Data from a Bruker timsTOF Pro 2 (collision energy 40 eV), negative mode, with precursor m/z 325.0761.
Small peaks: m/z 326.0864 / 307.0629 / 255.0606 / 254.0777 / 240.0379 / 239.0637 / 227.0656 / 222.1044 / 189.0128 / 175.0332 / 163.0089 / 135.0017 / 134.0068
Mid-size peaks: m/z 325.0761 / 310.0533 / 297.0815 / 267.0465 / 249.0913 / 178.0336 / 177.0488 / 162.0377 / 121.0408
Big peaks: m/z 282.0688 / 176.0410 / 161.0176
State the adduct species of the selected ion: [M-H]-. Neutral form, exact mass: 326.0837. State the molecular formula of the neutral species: C16H14N4O2S. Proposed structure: CCc1ccc2nc(NC(=O)c3ccc(C(N)=O)cn3)sc2c1.
